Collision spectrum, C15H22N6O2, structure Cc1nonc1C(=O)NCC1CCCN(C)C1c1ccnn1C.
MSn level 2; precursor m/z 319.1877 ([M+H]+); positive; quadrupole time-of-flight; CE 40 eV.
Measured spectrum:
m/z | intensidad %
95.0611 | 37
96.0813 | 9
97.0888 | 16
109.0763 | 11
110.0967 | 32
133.0770 | 15
135.0922 | 19
146.0842 | 7
147.0922 | 11
149.1077 | 14
159.0921 | 10
161.1077 | 47
176.1188 | 6
186.1033 | 13
192.1500 | 14
204.1136 | 100
231.1244 | 76
247.1193 | 10
CCS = 176.8
